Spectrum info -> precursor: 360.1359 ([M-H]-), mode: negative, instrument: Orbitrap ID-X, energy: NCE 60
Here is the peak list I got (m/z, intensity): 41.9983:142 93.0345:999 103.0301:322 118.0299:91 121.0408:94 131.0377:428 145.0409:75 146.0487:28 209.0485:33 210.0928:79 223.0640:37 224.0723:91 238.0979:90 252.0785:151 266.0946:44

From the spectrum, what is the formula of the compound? C21H19N3O3
Assigned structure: COc1ccc(C=NNC(=O)c2cccnc2)cc1COc1ccccc1
